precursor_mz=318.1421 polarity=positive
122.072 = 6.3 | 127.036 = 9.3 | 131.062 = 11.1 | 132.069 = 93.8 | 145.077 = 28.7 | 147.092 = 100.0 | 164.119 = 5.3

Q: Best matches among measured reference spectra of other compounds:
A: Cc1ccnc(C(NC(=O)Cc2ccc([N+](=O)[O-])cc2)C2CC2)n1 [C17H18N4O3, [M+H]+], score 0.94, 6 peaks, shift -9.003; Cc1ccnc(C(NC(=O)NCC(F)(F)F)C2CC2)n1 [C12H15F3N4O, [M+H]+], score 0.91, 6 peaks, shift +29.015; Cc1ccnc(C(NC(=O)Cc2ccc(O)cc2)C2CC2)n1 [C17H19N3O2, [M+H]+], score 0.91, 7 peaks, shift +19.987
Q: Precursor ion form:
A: [M+H]+
Q: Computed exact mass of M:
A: 317.1340
Q: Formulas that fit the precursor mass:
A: C10H24ClN3O6 (-1.7 ppm), C17H17F2N3O (+2.7 ppm), C9H16FN9O3 (-3.8 ppm); 37 CHNOPSFCl formulas within 10 ppm
Q: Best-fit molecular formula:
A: C17H17F2N3O
Q: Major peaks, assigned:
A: 132.069 C8H8N2+, 127.036 C7H5F2+
Q: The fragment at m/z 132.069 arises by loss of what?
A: C9H10F2NO
Q: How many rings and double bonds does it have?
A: 10
Q: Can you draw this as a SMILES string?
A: Cc1ccnc(C(NC(=O)Cc2ccc(F)c(F)c2)C2CC2)n1
Q: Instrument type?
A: Bruker timsTOF Pro 2
Q: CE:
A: 40 eV
Q: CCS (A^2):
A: 173.8
